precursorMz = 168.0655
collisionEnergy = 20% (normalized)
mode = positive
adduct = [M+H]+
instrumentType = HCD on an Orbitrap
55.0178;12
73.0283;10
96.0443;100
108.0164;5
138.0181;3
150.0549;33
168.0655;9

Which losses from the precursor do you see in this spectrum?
H2O (water) to 150.0549
Formula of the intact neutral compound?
C8H9NO3
Predicted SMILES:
O=C(O)CCn1ccccc1=O
